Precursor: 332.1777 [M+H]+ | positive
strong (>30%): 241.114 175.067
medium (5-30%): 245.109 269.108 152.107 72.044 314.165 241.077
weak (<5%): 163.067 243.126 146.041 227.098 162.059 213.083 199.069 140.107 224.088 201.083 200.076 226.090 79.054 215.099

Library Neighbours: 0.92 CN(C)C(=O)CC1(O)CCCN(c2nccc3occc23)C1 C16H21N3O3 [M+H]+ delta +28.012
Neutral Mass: 331.1696
Formula: C18H22FN3O2
Fragments: 314.165 C18H21FN3O+, 269.108 C16H14FN2O+, 245.109 C14H14FN2O+, 241.114 C15H14FN2+, 241.077 C14H10FN2O+, 175.067 C10H8FN2+, 152.107 C9H14NO+, 72.044 C3H6NO+
Smiles: CN(C)C(=O)CC1(O)CCCN(c2nccc3ccc(F)cc23)C1
Instrument: Bruker timsTOF Pro 2
Collision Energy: 40 eV
Ccs: 175.0
